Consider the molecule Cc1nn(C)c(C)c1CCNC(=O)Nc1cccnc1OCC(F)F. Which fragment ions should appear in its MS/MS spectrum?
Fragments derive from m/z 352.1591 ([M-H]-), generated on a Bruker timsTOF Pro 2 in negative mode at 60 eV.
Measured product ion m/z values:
+++ [above 30% of base peak]: 78.035 [C5H4N-]
++ [5-30%]: 105.046 [C6H5N2-] / 108.033 / 133.040 [C7H5N2O-]
+ [below 5%]: 107.026 / 132.032
CCS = 183.7
